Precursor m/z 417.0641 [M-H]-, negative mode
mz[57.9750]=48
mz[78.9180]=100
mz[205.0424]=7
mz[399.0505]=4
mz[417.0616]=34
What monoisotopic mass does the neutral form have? 418.0714. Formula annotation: C20H23BrN2OS. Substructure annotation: amide; benzene ring; aryl bromide. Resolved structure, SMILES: CN(Cc1ccccc1)C(=S)NC(=O)c1ccc(C(C)(C)C)c(Br)c1. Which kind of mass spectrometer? Orbitrap ID-X. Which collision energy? NCE 20/30/60 merged.
